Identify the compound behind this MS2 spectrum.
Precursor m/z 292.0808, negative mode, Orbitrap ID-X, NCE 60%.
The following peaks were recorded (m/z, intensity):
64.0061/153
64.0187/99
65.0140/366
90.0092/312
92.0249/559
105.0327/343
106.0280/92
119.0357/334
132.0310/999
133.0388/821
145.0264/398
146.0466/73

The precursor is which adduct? [M-H]-. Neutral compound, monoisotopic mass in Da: 293.0888. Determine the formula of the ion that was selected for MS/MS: C13H9F3N5-. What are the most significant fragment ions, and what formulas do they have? 146.0466 C6H4N5-; 145.0264 C7H4F3-; 133.0388 C5H3N5-; 132.0310 C5H2N5-; 119.0357 C5H3N4-. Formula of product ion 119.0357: C5H3N4-. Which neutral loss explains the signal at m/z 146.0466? C7H5F3. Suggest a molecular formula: C13H10F3N5. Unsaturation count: 10. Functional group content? aniline nitrogen, benzene ring, pyrazole, pyrimidine, trifluoromethyl. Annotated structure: c1(CNc2ncnc3[nH]ncc23)cccc(C(F)(F)F)c1.
